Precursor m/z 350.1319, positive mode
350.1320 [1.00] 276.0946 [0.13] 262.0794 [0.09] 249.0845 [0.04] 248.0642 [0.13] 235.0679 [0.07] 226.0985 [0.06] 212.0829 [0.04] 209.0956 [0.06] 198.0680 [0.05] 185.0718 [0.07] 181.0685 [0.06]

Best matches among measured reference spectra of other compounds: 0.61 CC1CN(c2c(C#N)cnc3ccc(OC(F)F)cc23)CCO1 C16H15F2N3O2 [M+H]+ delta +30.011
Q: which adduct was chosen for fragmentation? [M+H]+
Neutral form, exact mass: 349.1238
Predicted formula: C17H17F2N3O3
Number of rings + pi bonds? 10
Structure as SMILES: CC1CN(c2c(C#N)cnc3ccc(OC(F)F)cc23)CC(CO)O1
MS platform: Bruker timsTOF Pro 2
Collision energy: 20/40/60 eV combined
Collision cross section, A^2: 176.0
